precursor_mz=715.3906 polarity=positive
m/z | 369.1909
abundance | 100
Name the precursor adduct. [2M+Na]+. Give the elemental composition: C18H26N4O3. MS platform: Bruker timsTOF Pro 2. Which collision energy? 60 eV. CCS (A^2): 250.0.
